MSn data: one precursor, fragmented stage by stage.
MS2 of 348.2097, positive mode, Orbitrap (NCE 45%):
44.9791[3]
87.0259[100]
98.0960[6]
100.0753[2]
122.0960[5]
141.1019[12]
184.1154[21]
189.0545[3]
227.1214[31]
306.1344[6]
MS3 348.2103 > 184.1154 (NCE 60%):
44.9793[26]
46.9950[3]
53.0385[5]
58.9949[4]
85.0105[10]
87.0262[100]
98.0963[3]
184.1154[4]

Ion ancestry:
C19H30N3OS+ -(C9H12N2O)-> C10H18NS+
By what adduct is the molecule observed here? [M+H]+. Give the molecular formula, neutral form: C19H29N3OS. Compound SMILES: Cc1ccc(NC(=O)NCC2CCN(C3CCSC3)CC2)cc1C.
